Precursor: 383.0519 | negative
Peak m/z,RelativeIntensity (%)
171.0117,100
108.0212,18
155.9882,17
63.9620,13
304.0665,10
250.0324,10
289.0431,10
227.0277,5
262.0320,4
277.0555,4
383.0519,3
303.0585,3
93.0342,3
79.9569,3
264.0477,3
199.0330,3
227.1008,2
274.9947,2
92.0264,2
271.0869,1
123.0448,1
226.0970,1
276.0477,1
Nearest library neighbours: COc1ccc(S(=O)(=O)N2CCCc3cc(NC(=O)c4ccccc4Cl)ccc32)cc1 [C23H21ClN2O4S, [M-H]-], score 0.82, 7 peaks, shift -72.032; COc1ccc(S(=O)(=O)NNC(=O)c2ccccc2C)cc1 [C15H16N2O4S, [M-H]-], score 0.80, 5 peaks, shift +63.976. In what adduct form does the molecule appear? [M-H]-. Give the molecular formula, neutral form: C19H16N2O3S2. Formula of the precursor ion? C19H15N2O3S2-. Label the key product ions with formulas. 171.0117 C7H7O3S-, 155.9882 C6H4O3S-, 63.9620 O2S-. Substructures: methoxy, aniline nitrogen, nitrile, sulfonamide, benzene ring, thiophene. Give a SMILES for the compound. c1(NS(=O)(=O)c2ccc(OC)cc2)cc(-c2csc(C#N)c2)ccc1C. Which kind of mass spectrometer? Orbitrap ID-X. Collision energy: NCE 45.
